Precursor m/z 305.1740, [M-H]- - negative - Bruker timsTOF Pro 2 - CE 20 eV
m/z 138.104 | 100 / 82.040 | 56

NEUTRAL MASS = 306.1804
CANDIDATE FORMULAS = C12H27N4O3P (-2.6 ppm), C14H22N6O2 (+2.8 ppm), C18H26O4 (-6.0 ppm), C9H22F4N6O (+7.0 ppm), C13H26N2O6 (+7.2 ppm); 21 CHNOPSFCl formulas within 10 ppm
FORMULA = C14H22N6O2
FRAGMENTS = 138.104 C7H12N3-; 82.040 C3H4N3-
GROUPS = methoxy; urea; pyrazole
SMILES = COCCn1cc(NC(=O)Nc2ccnn2CC(C)C)cn1
